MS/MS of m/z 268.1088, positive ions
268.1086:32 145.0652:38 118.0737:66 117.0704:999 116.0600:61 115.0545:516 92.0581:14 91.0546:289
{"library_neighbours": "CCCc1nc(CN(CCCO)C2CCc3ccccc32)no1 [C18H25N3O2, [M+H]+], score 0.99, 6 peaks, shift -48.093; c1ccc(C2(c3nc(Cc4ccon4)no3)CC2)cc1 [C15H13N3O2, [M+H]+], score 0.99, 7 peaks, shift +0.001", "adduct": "[M+H]+", "neutral_mass": "267.1008", "formula": "C15H13N3O2", "smiles": "Cc1ocnc1-c1noc(C2(c3ccccc3)CC2)n1", "instrument": "Bruker timsTOF Pro 2", "collision_energy": "20/40/60 eV combined", "ccs": "158.8"}
